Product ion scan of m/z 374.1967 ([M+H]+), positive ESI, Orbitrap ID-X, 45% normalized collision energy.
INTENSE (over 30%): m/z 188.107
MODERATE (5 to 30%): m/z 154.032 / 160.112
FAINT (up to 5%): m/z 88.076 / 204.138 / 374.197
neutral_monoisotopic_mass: 373.1903
Which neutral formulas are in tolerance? C21H27NO5 (+1.3 ppm), C22H23N5O (-2.2 ppm), C11H25F2N7O5 (+2.4 ppm), C12H32N5O4PS (-4.9 ppm); 27 CHNOPSFCl formulas within 5 ppm
Formula: C22H23N5O
Assign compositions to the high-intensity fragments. 188.107 C12H14NO+, 160.112 C11H14N+
Canonical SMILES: Cc1nc(NCc2cccc(N3CCCCC3=O)c2)cc(-c2ccccn2)n1
